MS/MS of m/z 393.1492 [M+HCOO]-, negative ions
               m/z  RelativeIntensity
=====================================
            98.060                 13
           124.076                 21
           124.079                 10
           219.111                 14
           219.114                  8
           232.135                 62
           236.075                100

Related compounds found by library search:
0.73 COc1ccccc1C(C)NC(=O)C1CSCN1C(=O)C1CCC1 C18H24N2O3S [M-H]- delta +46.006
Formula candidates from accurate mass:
C18H24N2O3S (+0.7 ppm), C26H20O (-1.2 ppm), C14H24N2O8 (-6.5 ppm); 65 CHNOPSFCl formulas within 10 ppm
Chemical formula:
C18H24N2O3S
Elemental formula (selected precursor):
C19H25N2O5S-
Exercise: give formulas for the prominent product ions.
236.075 C12H14NO2S-; 219.114 C12H15N2O2-; 124.076 C7H10NO-; 98.060 C5H8NO-
What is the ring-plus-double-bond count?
8
Which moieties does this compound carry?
amide, methoxy, thioether, benzene ring
What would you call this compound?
3-cyclobutanecarbonyl-N-[2-(4-methoxyphenyl)ethyl]-1,3-thiazolidine-4-carboxamide
Predicted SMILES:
C1(C(=O)NCCc2ccc(OC)cc2)CSCN1C(=O)C1CCC1
MS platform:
Bruker timsTOF Pro 2
Collision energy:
40 eV
Collision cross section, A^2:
192.2
